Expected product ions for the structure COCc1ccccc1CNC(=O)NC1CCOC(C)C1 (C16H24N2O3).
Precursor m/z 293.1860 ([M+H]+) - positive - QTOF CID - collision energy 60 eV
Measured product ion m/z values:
77.0391	79
79.0547	25
81.0707	3
91.0547	92
93.0704	100
103.0547	19
105.0703	98
117.0587	6
118.0652	6
119.0499	5
120.0811	64
146.0602	4
CCS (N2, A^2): 169.6
